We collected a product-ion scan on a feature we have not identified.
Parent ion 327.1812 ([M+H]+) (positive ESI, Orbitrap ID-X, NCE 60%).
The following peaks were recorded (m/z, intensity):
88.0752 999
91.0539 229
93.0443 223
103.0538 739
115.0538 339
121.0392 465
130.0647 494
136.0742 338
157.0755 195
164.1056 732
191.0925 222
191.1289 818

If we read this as [M+H]+, the neutral should be 327.1812 - 1.0073 = 326.1739 Da.
Neutral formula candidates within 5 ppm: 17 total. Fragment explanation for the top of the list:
C18H22N4O2 -1.1 ppm, 100%
C13H23ClN8 +1.5 ppm, 71%
C11H19FN10O +3.6 ppm, 100%
C15H23FN4O3 -4.6 ppm, 97%
Tied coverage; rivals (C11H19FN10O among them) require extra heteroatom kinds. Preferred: C18H22N4O2, -1.1 ppm, RDBE 10.
Reading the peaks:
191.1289 C10H15N4+, loss of C8H8O2
164.1056 C8H12N4+, loss of C10H11O2
130.0647 C9H8N+, loss of C9H15N3O2
121.0392 C6H5N2O+, loss of C12H18N2O
115.0538 C9H7+, loss of C9H16N4O2
103.0538 C8H7+, loss of C10H16N4O2
93.0443 C5H5N2+, loss of C13H18N2O2
91.0539 C7H7+, loss of C11H16N4O2; benzyl/tropylium
88.0752 C4H10NO+, loss of C14H13N3O
These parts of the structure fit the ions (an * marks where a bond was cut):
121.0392 *c1oc(CC)nc1C#N
103.0538 *CC(*)c1ccccc1
91.0539 *C(*)c1ccccc1
88.0752 *N1CCOCC1
The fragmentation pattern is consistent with c1(NCC(c2ccccc2)N2CCOCC2)oc(CC)nc1C#N, formula C18H22N4O2.
